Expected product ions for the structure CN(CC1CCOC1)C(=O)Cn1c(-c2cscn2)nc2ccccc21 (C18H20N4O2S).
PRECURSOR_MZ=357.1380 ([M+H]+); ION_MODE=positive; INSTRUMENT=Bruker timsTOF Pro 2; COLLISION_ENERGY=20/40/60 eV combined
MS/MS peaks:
big peaks, > 30 % at m/z 357.1401 [C18H21N4O2S+] 214.0445 [C11H8N3S+].
mid-size peaks, 5–30 % at m/z 242.0388 [C12H8N3OS+] 187.0330 129.0458 [C8H5N2+].
small peaks, ≤ 5 % at m/z 170.0718 [C10H8N3+] 143.0611 [C9H7N2+].
